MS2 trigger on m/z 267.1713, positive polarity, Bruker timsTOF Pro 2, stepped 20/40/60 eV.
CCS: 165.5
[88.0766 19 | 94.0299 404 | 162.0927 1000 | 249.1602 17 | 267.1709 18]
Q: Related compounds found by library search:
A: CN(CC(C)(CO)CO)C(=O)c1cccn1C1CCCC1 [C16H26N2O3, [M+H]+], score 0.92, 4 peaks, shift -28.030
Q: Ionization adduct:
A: [M+H]+
Q: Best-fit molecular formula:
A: C14H22N2O3
Q: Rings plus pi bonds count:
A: 5
Q: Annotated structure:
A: CC(CO)(CO)NC(=O)c1cccn1C1CCCC1
